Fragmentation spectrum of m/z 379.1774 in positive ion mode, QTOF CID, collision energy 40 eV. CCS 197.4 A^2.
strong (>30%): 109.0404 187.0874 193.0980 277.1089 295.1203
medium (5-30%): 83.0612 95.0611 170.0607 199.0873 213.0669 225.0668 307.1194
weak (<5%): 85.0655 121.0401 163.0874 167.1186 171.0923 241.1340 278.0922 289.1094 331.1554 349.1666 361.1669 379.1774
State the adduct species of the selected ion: [M+H]+
So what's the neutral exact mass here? 378.1692
Composition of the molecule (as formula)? C21H22N4O3
For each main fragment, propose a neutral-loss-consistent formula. 193.0980 C10H13N2O2+; 187.0874 C11H11N2O+; 109.0404 C5H5N2O+
Degrees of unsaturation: 13
Key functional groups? amide; benzene ring; pyridine; pyrazole
Which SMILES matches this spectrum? Cc1c(C(=O)Nc2cccc(Oc3ccccn3)c2)cnn1C1CCOCC1
